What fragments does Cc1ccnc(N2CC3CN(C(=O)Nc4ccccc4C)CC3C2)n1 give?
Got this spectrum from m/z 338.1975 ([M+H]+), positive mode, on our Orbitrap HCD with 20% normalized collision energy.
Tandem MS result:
strong (>30%): 231.1239 [C12H15N4O+] 338.1971 [C19H24N5O+]
medium (5-30%): 136.0866 [C7H10N3+] 173.0376
weak (<5%): 172.0867 [C10H10N3+] 205.1450 [C11H17N4+]
